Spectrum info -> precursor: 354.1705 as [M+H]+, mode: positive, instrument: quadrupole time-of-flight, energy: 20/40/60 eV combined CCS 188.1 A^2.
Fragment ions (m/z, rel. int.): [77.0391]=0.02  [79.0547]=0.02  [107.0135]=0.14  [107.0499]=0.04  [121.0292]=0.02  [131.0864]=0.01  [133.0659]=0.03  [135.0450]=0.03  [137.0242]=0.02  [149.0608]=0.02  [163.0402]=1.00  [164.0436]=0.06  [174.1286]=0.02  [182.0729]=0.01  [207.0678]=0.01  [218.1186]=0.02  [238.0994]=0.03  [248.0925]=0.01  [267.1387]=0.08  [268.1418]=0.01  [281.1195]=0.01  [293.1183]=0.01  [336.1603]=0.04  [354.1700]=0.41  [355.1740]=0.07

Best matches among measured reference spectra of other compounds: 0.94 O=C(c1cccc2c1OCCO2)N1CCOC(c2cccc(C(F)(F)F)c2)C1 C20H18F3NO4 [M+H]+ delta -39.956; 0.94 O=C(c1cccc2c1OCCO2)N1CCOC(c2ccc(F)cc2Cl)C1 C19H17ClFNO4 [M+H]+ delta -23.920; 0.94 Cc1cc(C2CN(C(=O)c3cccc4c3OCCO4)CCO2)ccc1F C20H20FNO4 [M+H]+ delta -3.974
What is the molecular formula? C21H23NO4
Can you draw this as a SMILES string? CCc1ccc(C2CN(C(=O)c3cccc4c3OCCO4)CCO2)cc1
